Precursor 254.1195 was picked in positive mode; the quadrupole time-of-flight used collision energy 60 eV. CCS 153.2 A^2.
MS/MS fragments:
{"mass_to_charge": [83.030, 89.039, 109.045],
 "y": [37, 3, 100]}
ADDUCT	[M+H]+
CANDIDATE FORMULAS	C13H16FNO3 (+3.2 ppm), C11H18F3NS (+4.0 ppm), C13H19NO2S (-5.6 ppm), C11H13F2N5 (-6.6 ppm); 14 CHNOPSFCl formulas within 10 ppm
FORMULA	C13H16FNO3
SMILES	O=C(Cc1cccc(F)c1)NC1(CO)CCOC1
